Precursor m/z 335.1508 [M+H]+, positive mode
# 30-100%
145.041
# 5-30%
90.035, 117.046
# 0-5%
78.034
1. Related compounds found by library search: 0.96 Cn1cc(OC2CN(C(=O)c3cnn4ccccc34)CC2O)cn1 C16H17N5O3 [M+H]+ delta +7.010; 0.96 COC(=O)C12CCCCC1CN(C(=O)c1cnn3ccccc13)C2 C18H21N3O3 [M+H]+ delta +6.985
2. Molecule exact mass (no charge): 334.1430
3. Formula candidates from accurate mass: C19H18N4O2 (+1.6 ppm), C11H23ClN8S (-5.9 ppm), C8H24ClFN8OS (-9.3 ppm); 57 CHNOPSFCl formulas within 10 ppm
4. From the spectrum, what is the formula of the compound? C19H18N4O2
5. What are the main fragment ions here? 145.041 C8H5N2O+, 117.046 C7H5N2+, 90.035 C6H4N+
6. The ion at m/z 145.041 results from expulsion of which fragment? C11H14N2O
7. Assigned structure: CN(C(=O)c1cnn2ccccc12)C1CCN(c2ccccc2)C1=O
8. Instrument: Bruker timsTOF Pro 2
9. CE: 60 eV
10. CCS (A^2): 180.1
